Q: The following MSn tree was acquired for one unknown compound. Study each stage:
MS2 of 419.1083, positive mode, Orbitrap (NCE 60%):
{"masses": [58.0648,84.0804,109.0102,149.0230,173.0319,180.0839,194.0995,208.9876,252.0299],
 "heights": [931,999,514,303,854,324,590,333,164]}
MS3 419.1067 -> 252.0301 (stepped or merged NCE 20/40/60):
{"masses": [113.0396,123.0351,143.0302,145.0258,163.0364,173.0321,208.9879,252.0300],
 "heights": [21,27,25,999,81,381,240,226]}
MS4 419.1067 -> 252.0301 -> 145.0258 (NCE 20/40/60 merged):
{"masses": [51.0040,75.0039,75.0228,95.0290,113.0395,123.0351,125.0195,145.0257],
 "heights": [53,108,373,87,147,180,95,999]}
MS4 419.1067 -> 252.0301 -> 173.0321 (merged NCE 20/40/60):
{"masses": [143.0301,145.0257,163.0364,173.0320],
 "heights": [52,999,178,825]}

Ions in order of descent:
C18H22F3N2O2S2+ -(C9H13NS)-> C9H9F3NO2S+ -(C2H5NO2S)-> C7H4F3+
{"adduct": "[M+H]+", "formula": "C18H21F3N2O2S2", "smiles": "O=S(=O)(NCCN1CCC(c2cccs2)CC1)c1ccc(C(F)(F)F)cc1"}
